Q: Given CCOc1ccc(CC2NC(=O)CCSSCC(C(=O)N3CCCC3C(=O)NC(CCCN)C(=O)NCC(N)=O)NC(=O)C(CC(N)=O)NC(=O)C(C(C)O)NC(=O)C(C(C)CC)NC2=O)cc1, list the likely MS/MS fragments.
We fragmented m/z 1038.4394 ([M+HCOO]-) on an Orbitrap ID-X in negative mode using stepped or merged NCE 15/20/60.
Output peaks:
Mz 73.0403 Int 78; Mz 96.0086 Int 56; Mz 99.0193 Int 63; Mz 151.0871 Int 35; Mz 152.0823 Int 58; Mz 186.1241 Int 51; Mz 187.1192 Int 69; Mz 266.1620 Int 100; Mz 284.1724 Int 49
